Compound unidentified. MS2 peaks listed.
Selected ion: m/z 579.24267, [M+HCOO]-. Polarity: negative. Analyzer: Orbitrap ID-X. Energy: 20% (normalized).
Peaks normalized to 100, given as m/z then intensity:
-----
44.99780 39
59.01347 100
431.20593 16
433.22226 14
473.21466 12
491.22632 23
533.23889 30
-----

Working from [M+HCOO]-: M = 579.24267 - 44.9982 = 534.2445 Da.
For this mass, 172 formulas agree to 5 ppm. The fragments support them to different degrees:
C25H38N6O3S2 -0.4 ppm, 87%
C30H32F2N4O3 +0.4 ppm, 87%
C32H38O5S +0.9 ppm, 87%
C28H38O10 -3.8 ppm, 100%
Looks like C28H38O10 is the answer: fragments fit, -3.8 ppm, RDBE 10.
Assigned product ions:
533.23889 C28H37O10-, loss of formic acid from the adduct (CH2O2)
491.22632 C26H35O9-, loss of C3H4O3
473.21466 C26H33O8-, loss of C3H6O4
433.22226 C24H33O7-, loss of C5H6O5
431.20593 C24H31O7-, loss of C5H8O5
59.01347 C2H3O2-, loss of C27H36O10; acetate or sugar cross-ring ion
44.99780 CHO2-, loss of C28H38O10
Solution: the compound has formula C28H38O10 and SMILES O=C1C(C)OC(=O)C2C1(C)C(=C)CC1C3(C)C(OC(C)=O)CC(=O)OC(C)(C)C3C(O)C(OC(C)=O)C21C.
What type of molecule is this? Organoheterocyclic compounds / Naphthopyrans
